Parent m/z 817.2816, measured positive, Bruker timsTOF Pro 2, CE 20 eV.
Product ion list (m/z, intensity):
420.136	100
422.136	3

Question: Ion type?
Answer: [2M+Na]+
Question: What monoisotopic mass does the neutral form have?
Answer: 397.1460
Question: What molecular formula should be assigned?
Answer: C21H23N3O3S
Question: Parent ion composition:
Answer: C42H46N6NaO6S2+
